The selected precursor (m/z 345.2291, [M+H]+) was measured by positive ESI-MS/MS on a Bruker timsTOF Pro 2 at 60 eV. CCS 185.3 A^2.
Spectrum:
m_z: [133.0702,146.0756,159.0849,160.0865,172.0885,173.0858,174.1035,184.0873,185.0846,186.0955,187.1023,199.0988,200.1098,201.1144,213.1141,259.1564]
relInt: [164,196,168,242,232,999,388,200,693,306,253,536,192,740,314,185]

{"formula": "C19H28N4O2", "smiles": "Cc1cc(N2CCCOC(C)C2)c(C#N)c(N2CCCOC(C)C2)n1", "name": "6-methyl-2,4-bis(2-methyl-1,4-oxazepan-4-yl)pyridine-3-carbonitrile"}
